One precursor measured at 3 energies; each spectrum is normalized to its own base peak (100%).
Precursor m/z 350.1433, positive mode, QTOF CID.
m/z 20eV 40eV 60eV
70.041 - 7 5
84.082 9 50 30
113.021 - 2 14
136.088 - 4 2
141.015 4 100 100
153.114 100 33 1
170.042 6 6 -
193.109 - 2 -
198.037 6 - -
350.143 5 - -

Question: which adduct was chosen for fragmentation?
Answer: [M+H]+
Question: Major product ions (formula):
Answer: 141.015 C7H3F2O+; 113.021 C6H3F2+; 84.082 C5H10N+
Question: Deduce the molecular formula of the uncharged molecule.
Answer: C16H17F2N5O2
Question: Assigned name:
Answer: 2,4-difluoro-N-{2-oxo-2-[2-(1H-1,2,4-triazol-3-yl)piperidin-1-yl]ethyl}benzamide
Question: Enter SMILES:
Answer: C1CCCN(C(=O)CNC(=O)c2ccc(F)cc2F)C1c1nc[nH]n1
